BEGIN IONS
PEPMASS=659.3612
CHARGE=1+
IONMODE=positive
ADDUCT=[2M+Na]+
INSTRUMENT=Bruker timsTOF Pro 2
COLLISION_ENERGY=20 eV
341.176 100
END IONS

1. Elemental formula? C17H23FN4O
